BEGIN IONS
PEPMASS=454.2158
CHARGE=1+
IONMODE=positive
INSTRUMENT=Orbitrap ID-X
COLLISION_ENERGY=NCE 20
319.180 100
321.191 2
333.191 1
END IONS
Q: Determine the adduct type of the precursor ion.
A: [M+H]+
Q: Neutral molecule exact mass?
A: 453.2086
Q: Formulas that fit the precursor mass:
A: C25H31N3O3S (-0.2 ppm), C18H37ClN5O2PS (-2.0 ppm), C20H31F4N3O2S (+2.7 ppm), C19H33ClF5NO3 (+3.6 ppm); 76 CHNOPSFCl formulas within 5 ppm
Q: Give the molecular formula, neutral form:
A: C25H31N3O3S
Q: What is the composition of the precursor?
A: C25H32N3O3S+
Q: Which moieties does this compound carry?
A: sulfone; tertiary amine; aniline nitrogen; benzene ring; indole
Q: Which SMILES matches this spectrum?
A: O=S1(=O)CCN(Cc2cc(NCC3CCOCC3)c3[nH]c(-c4ccccc4)cc3c2)CC1
